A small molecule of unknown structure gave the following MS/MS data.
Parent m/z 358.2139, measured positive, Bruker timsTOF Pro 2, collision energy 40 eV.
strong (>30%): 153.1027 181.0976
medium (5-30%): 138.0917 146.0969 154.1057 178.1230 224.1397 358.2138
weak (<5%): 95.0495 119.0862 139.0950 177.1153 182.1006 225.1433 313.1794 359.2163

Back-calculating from [M+H]+, 358.2139 - 1.0073 yields a neutral mass of 357.2066 Da.
There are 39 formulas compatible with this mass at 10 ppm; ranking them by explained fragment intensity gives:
C17H31N3O3S -5.6 ppm, 95%
C17H28FN3O4 +0.7 ppm, 93%
C20H27N3O3 +3.9 ppm, 93%
C14H28N7O2P +6.8 ppm, 93%
C13H24FN9O2 +8.2 ppm, 93%
Coverage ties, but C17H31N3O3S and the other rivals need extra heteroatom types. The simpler C20H27N3O3 is right (+3.9 ppm; RDBE 9).
The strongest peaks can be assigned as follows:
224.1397 C11H18N3O2+, loss of C9H10O
181.0976 C9H13N2O2+, loss of C11H15NO
178.1230 C11H16NO+, loss of C9H12N2O2
153.1027 C8H13N2O+, loss of C12H15NO2
146.0969 C10H12N+, loss of C10H16N2O3
138.0917 C8H12NO+, loss of C12H16N2O2
Parts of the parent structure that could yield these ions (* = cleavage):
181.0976 *CCN1C(=O)NC2(CCCC2)C1=O
178.1230 *N1CCOC(c2ccccc2C)C1
This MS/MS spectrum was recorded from Cc1ccccc1C1CN(CCN2C(=O)NC3(CCCC3)C2=O)CCO1, which has the formula C20H27N3O3.
